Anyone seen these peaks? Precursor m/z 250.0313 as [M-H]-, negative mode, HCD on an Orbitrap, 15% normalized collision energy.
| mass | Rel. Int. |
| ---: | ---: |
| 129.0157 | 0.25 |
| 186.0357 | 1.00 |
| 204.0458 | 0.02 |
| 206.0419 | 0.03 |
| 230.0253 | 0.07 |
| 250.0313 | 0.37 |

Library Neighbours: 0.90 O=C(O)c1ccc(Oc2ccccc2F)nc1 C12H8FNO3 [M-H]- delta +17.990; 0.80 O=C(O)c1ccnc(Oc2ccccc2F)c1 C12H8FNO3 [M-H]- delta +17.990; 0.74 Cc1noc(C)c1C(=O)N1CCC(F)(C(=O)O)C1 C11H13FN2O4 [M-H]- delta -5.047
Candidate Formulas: C8H14NO4PS (+1.8 ppm), C12H7F2NO3 (-3.3 ppm), C7H10FN3O4S (+3.9 ppm), C5H12F3N3OS2 (+4.7 ppm); 12 CHNOPSFCl formulas within 5 ppm
Formula: C12H7F2NO3
Name: 2-(2,4-difluorophenoxy)pyridine-4-carboxylic acid
Smiles: Fc1ccc(Oc2cc(C(=O)O)ccn2)c(F)c1
